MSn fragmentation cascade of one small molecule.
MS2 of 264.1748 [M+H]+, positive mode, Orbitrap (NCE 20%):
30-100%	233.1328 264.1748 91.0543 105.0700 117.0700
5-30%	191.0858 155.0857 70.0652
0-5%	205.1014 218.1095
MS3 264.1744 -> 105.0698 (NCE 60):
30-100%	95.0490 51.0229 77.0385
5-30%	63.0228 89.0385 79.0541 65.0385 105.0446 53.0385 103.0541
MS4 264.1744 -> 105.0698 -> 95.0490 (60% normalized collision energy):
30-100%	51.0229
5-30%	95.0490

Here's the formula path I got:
C19H22N+ -(C11H13N)-> C8H9+
Empirical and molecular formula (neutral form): C19H21N. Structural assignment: CNCCC=C1c2ccccc2CCc2ccccc21. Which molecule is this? nortriptyline.
